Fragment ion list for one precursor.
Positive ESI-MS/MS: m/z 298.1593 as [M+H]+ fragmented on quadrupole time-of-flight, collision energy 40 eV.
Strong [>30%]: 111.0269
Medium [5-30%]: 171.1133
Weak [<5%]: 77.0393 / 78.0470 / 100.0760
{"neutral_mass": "297.1511", "precursor_ion": "C14H24N3O2S+", "fragments": "171.1133 C8H15N2O2+; 111.0269 C6H7S+", "formula": "C14H23N3O2S", "rdbe": "5", "groups": "tertiary amine; urea; morpholine; thiophene", "smiles": "Cc1csc(CNC(=O)N2CCOC(CN(C)C)C2)c1"}
